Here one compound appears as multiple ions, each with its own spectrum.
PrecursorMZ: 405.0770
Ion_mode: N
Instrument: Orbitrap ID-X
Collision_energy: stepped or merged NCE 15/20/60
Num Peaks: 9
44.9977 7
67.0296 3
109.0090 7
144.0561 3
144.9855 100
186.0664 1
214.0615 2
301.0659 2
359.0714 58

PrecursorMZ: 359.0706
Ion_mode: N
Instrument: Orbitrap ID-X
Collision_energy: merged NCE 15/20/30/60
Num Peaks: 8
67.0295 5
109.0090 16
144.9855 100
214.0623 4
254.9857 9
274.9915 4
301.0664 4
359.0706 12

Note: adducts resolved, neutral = 360.0788 from 405.0770 as [M+HCOO]-; 360.0779 from 359.0706 as [M-H]-.
Question: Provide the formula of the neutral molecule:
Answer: C17H14ClFN4O2
Question: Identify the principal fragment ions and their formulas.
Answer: from the [M-H]- precursor, 214.0623 C11H8N3O2-, 109.0090 C6H2FO-, 67.0295 C3H3N2-
Question: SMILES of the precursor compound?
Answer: O=C(COc1ccc(F)cc1Cl)NCc1ccc(-n2ccnc2)nc1
